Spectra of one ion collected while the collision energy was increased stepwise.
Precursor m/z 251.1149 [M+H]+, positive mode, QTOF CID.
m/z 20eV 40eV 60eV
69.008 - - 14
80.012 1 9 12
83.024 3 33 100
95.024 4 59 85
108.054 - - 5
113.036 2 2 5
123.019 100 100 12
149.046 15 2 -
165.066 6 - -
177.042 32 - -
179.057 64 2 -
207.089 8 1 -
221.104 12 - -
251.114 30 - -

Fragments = 221.104 C10H13N4O2+; 179.057 C7H7N4O2+; 177.042 C7H5N4O2+; 149.046 C6H5N4O+; 95.024 C4H3N2O+; 83.024 C3H3N2O+; 80.012 C4H2NO+; 69.008 C2HN2O+
Formula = C11H14N4O3
Smiles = c1(-c2ccc(=O)n(CCC)n2)nc(COC)no1
